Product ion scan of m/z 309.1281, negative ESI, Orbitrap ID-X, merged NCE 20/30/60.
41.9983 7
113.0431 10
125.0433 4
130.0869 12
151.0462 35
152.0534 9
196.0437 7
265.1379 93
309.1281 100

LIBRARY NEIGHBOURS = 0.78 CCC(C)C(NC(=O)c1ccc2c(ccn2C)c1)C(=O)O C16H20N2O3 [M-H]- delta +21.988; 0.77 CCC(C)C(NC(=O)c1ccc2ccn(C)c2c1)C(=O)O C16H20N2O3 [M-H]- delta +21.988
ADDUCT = [M-H]-
FORMULA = C15H22N2O3S
GROUPS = carboxylic acid; amide; secondary amine; thiophene
SMILES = CCCCNCC(=O)Nc1sc2c(c1C(=O)O)CCCC2
